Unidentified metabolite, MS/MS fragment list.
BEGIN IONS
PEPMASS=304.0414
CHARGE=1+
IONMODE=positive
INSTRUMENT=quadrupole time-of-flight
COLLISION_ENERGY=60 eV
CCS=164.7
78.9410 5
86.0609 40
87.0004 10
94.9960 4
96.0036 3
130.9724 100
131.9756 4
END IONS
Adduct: [M+H]+
Formula: C12H14ClNO4S
Smiles: O=C(O)C1COCCN1C(=O)CCc1ccc(Cl)s1
